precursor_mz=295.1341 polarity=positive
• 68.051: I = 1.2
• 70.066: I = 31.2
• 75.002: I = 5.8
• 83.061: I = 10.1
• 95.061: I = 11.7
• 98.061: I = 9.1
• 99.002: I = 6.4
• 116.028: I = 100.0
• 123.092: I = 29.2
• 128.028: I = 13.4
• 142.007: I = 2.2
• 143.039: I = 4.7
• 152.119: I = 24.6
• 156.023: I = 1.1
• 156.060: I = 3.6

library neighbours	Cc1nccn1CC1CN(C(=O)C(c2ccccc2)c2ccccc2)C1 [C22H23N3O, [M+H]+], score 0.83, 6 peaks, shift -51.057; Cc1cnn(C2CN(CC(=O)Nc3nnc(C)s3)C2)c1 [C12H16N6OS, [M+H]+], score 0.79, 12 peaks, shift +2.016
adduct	[M+H]+
formula	C12H18N6OS
name	N-(5-methyl-1,3,4-thiadiazol-2-yl)-2-{[1-(4-methyl-1H-pyrazol-1-yl)propan-2-yl]amino}acetamide
smiles	Cc1cnn(CC(C)NCC(=O)Nc2nnc(C)s2)c1
instrument	Bruker timsTOF Pro 2
collision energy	40 eV
ccs	172.0
